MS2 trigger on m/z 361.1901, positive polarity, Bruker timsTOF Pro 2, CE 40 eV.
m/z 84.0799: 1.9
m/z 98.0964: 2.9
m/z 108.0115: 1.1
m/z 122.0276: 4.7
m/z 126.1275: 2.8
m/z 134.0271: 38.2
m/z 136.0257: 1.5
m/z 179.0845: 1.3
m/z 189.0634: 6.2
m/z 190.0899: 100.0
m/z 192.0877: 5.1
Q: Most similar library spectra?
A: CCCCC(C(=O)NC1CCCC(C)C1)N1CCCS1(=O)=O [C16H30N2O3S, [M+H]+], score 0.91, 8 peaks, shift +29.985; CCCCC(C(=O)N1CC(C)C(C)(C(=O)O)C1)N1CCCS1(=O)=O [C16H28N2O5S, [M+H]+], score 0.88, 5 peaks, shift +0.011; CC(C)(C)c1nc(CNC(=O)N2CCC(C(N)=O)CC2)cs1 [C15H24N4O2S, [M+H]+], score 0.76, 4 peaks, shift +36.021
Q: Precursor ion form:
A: [M+H]+
Q: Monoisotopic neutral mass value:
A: 360.1831
Q: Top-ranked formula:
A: C15H28N4O4S
Q: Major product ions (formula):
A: 190.0899 C8H16NO2S+; 134.0271 C4H8NO2S+; 122.0276 C3H8NO2S+
Q: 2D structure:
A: CCCCC(C(=O)N1CCC(NC(N)=O)CC1)N1CCCS1(=O)=O
